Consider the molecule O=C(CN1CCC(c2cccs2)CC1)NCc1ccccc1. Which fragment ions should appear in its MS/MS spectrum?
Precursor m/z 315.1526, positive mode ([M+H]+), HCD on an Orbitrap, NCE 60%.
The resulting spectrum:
42.0337 7
44.0493 100
70.0648 94
91.0538 13
97.0103 6
109.0103 18
109.0443 3
137.0416 11
180.0840 52
